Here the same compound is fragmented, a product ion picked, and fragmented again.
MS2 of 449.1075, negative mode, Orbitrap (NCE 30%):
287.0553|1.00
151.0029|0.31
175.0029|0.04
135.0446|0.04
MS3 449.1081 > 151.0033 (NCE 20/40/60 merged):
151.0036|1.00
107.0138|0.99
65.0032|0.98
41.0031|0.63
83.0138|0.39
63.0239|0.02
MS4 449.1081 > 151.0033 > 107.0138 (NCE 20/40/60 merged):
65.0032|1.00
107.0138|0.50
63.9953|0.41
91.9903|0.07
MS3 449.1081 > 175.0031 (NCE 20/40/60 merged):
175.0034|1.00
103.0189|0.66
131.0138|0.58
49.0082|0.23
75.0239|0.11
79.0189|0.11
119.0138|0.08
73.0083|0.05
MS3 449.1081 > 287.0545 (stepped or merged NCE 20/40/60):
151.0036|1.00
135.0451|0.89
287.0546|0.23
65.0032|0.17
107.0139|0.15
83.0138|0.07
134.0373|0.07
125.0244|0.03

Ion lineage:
C21H21O11- -(C14H18O7)-> C7H3O4- -(CO2)-> C6H3O2-
C21H21O11- -(C12H18O7)-> C9H3O4-
C21H21O11- -(C6H10O5)-> C15H11O6-
1. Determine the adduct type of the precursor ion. [M-H]-
2. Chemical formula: C21H22O11
3. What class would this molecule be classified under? Flavonoids / Flavonoid glycosides
4. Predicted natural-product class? Shikimates and Phenylpropanoids / Flavonoids
5. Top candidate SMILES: O=C1CC(c2ccc(O)c(O)c2)Oc2cc(OC3OC(CO)C(O)C(O)C3O)cc(O)c21
6. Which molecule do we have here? Eriodictyol-7-O-glucoside
7. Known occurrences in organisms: Viscum coloratum, Viscum articulatum and 4 more
